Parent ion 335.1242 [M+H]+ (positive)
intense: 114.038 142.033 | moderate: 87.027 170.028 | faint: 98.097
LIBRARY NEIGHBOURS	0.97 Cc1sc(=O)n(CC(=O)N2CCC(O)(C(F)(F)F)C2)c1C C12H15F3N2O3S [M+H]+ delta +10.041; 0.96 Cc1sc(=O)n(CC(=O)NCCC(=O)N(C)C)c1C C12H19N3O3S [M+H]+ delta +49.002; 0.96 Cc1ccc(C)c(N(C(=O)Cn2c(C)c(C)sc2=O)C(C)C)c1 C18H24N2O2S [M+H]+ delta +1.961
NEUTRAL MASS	334.1163
FORMULA	C14H20F2N2O3S
PRECURSOR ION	C14H21F2N2O3S+
SMILES	Cc1sc(=O)n(CC(=O)NC2CCC(OC(F)F)CC2)c1C
INSTRUMENT	Bruker timsTOF Pro 2
COLLISION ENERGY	40 eV
CCS	180.9
